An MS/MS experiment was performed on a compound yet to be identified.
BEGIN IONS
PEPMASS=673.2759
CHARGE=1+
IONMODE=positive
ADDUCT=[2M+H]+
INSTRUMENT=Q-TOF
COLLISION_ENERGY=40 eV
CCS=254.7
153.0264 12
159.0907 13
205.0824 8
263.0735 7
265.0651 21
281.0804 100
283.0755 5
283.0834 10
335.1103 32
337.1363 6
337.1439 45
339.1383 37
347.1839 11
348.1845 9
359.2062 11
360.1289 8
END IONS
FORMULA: C16H21ClN4O2
SMILES: CC(C)(C)n1cnc(C(=O)NCC(CO)c2ccccc2Cl)n1
NAME: 1-tert-butyl-N-[2-(2-chlorophenyl)-3-hydroxypropyl]-1H-1,2,4-triazole-3-carboxamide
